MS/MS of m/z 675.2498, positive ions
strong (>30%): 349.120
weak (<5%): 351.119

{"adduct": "[2M+Na]+", "formula": "C15H22N2O4S", "instrument": "Bruker timsTOF Pro 2", "collision_energy": "20 eV", "ccs": "253.1"}
